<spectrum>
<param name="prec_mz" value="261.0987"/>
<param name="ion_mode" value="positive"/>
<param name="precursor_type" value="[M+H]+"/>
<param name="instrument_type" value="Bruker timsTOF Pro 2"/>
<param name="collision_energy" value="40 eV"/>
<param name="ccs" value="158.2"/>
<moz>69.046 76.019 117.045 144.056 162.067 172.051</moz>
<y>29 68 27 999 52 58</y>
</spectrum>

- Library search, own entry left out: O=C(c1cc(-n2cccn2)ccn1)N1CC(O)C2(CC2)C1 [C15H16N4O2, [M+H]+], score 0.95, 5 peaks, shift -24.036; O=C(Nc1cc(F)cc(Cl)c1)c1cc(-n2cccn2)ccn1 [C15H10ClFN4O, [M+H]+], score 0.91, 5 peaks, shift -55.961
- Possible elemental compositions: C11H20Cl2F2 (+1.6 ppm), C7H15F3N4OS (-1.7 ppm), C12H12N4O3 (+1.9 ppm), C10H9FN8 (-7.7 ppm), C8H18ClFN2O4 (-9.6 ppm); 23 CHNOPSFCl formulas within 10 ppm
- Assigned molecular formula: C12H12N4O3
- Fragmentation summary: 172.051 C9H6N3O+; 144.056 C8H6N3+; 76.019 C5H2N+
- What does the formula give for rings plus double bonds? 9
- Predicted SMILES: C(CNC(=O)c1cc(-n2cccn2)ccn1)C(=O)O
